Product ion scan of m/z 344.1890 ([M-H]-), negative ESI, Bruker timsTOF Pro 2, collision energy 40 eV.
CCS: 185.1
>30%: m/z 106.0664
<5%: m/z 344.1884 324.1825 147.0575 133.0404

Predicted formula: C18H24FN5O. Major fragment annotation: 147.0575 C8H7N2O-, 106.0664 C7H8N-. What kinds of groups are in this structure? amide; tertiary amine; pyrrolidine; pyrazole. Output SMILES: C1(c2[nH]ccc2C(=O)NCC2CC(F)CN2Cc2ccnn2C)CC1.
